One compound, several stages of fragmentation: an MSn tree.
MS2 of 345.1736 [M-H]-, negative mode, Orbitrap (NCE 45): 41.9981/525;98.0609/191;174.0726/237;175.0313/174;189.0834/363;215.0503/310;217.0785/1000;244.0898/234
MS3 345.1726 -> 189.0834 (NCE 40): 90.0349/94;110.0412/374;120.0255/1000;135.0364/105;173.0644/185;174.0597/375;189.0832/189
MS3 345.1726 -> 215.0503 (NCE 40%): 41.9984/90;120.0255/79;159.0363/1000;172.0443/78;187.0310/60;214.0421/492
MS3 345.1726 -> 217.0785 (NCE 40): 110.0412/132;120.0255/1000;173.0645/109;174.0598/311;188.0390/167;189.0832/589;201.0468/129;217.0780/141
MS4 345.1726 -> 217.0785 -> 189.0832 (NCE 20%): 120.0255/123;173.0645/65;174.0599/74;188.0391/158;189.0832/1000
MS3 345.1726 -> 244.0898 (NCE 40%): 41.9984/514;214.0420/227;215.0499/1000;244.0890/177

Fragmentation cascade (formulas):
C18H22FN4O2- -(C7H12N2O2)-> C11H10FN2-
C18H22FN4O2- -(C6H12N2O)-> C12H10FN2O- -(CO)-> C11H10FN2-
C18H22FN4O2- -(C5H11NO)-> C13H11FN3O-
Question: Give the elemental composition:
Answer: C18H23FN4O2
Question: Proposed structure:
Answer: CCCc1c(NC(=O)N2CCC(O)CC2)cnn1-c1cccc(F)c1
